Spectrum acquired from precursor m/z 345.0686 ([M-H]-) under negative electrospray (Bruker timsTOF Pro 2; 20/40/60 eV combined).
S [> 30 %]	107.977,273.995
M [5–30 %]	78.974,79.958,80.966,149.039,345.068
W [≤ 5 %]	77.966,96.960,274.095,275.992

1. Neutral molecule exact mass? 346.0754
2. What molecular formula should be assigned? C14H19ClN2O4S
3. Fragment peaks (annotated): 273.995 C10H9ClNO4S-; 149.039 C4H9N2O2S-; 79.958 O3S-; 78.974 HNO2S-; 77.966 NO2S-
4. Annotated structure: O=C(O)C(CNS(=O)(=O)N1CCCC1)Cc1cccc(Cl)c1
